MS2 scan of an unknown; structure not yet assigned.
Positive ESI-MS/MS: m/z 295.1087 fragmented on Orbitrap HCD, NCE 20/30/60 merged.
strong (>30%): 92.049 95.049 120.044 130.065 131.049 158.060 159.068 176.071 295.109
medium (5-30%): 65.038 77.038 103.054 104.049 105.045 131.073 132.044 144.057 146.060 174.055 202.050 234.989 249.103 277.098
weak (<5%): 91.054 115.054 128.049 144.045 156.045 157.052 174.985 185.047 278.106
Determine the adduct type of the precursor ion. [M+H]+
Molecule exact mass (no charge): 294.1004
Determine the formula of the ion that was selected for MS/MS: C17H15N2O3+
Annotate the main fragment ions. 176.071 C10H10NO2+; 159.068 C10H9NO+; 158.060 C10H8NO+; 131.049 C9H7O+; 130.065 C9H8N+; 120.044 C7H6NO+; 95.049 C6H7O+; 92.049 C6H6N+
Determine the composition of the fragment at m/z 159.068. C10H9NO+
Which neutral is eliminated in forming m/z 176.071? C7H5NO
What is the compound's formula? C17H14N2O3
What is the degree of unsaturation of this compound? 12
Chemical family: Benzopyrans / 1-benzopyrans
What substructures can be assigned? amide, benzene ring
Report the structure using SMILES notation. O=C(Nc1ccccc1)C12CC1C(=NO)c1ccccc1O2
Identify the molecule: PHCCC
